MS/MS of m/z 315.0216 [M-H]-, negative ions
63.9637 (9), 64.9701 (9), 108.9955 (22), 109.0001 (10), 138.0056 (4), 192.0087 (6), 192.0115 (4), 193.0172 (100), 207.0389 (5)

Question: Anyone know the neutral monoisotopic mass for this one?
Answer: 316.0285
Question: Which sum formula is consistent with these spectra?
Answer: C12H13ClN2O4S
Question: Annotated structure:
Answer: CC(c1nc(-c2ccc(Cl)cc2)no1)S(=O)(=O)CCO
Question: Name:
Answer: 2-{1-[3-(4-chlorophenyl)-1,2,4-oxadiazol-5-yl]ethanesulfonyl}ethan-1-ol
Question: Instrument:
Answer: Bruker timsTOF Pro 2
Question: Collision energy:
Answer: 40 eV
Question: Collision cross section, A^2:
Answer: 169.4
